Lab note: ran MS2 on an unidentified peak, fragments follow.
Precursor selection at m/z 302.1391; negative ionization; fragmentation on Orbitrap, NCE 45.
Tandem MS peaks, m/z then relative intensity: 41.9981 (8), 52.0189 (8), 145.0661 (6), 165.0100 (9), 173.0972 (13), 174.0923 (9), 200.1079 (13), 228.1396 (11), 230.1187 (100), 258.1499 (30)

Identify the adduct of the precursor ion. [M-H]-. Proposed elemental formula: C17H21NO4. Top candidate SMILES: O=C(NC1(C(=O)O)CCOCC1)c1ccc(C2CCC2)cc1.
